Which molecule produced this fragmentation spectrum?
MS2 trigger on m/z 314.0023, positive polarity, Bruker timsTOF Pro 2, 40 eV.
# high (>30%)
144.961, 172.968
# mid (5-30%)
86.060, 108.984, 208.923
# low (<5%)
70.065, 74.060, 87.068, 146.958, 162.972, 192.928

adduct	[M+H]+
formula	C10H13Cl2NO4S
smiles	O=S(=O)(c1ccc(Cl)c(Cl)c1)N(CCO)CCO
